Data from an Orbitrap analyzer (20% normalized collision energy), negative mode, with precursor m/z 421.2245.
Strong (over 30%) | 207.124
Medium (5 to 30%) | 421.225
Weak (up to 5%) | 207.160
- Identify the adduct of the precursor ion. [M-H]-
- What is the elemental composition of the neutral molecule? C24H30N4O3
- Best-matching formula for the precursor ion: C24H29N4O3-
- Molecular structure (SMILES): CC(=O)Nc1cn[nH]c1C1CCCN(C(=O)Cc2coc3cc(C)c(C(C)C)cc23)C1
